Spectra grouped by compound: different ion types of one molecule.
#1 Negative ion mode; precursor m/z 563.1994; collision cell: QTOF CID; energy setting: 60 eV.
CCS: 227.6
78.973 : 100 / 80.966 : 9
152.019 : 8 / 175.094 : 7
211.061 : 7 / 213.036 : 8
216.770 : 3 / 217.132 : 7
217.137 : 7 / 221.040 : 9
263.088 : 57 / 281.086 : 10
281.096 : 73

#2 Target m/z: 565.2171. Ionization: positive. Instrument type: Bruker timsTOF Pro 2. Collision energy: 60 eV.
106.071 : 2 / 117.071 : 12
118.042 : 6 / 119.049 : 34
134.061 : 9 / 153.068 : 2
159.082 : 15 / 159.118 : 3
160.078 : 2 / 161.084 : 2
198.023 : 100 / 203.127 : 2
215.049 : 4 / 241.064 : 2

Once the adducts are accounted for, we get 282.1033 from 563.1994 as [2M-H]-; 282.1049 from 565.2171 as [2M+H]+.
- Determine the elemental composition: C13H18N2O3S
- Write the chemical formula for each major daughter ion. from the [2M+H]+ precursor, 198.023 C8H8NO3S+, 159.082 C11H11O+, 134.061 C8H8NO+, 119.049 C8H7O+
- Output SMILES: C=CCC(C)NC(=O)c1cccc(CS(N)(=O)=O)c1
